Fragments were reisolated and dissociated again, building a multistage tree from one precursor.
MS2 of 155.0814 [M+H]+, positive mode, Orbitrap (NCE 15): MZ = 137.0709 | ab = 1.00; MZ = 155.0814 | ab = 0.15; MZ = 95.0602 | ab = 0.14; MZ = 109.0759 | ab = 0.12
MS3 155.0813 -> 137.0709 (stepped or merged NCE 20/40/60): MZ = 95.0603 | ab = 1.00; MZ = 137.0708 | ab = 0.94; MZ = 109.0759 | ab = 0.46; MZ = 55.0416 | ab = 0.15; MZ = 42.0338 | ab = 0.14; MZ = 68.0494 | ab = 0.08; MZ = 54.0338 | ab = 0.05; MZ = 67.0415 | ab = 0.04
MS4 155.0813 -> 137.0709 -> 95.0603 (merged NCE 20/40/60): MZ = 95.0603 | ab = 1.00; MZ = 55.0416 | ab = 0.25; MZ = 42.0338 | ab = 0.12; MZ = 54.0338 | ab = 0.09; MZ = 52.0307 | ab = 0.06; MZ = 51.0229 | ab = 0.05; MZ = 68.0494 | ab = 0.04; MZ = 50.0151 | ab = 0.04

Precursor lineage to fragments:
C7H11N2O2+ -(H2O)-> C7H9N2O+ -(C2H2O)-> C5H7N2+
1. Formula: C7H10N2O2
2. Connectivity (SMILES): n1(C)ccc(CCC(=O)O)n1
3. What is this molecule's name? 3-(1-methyl-1H-pyrazol-3-yl)propanoic acid
